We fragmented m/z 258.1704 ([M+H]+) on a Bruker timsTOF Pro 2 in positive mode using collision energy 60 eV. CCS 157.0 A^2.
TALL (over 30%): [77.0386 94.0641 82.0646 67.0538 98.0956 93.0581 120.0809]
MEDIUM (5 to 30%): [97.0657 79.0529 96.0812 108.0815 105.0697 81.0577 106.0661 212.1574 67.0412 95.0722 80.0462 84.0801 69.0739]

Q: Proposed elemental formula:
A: C13H23NO4
Q: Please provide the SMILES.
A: O1CCC2(CC1)CN(C(=O)C(C)(C)O)CC(C)O2
